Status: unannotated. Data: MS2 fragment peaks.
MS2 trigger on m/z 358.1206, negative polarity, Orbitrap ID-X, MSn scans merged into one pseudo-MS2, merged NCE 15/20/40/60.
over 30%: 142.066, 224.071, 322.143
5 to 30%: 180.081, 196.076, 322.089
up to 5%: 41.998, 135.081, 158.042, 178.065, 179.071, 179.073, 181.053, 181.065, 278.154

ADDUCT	[M+Cl]-
PRECURSOR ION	C20H21ClNO3-
NEUTRAL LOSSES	ClH (hydrogen chloride) to 322.143
DIAGNOSTIC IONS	41.998 = cyanate
FORMULA	C20H21NO3
GROUPS	lactone, amide, benzene ring
SMILES	O=C1CC(C(=O)Nc2cccc3ccccc23)C2(CCCCC2)O1
NAME	N-(1-naphthyl)-2-oxo-1-oxaspiro[4.5]decane-4-carboxamide
